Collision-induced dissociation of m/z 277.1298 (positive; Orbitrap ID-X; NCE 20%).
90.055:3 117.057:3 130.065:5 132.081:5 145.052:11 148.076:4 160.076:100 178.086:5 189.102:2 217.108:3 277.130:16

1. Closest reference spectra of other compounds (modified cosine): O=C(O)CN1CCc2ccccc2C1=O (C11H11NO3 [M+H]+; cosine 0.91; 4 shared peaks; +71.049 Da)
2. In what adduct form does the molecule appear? [M+H]+
3. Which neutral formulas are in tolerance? C13H16N4O3 (+1.0 ppm), C11H18F2N4S (+1.8 ppm), C8H19F3N4OS (-2.3 ppm), C9H20F3N2O2P (+3.9 ppm), C11H21N2O4P (-5.0 ppm); 9 CHNOPSFCl formulas within 5 ppm
4. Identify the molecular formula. C13H16N4O3
5. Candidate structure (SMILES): c1c(CNC(=O)COC)nnn1-c1cccc(OC)c1
